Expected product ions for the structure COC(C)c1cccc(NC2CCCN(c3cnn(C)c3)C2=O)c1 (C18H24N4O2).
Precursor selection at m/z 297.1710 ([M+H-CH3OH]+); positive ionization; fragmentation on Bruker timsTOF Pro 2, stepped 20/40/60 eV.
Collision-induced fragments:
big peaks (>30%) | 150.1031, 172.1125, 297.1719
mid-size peaks (5-30%) | 103.0544, 108.0559, 110.0716, 130.0657, 143.0734, 156.0811, 157.0880, 158.0960, 178.0980
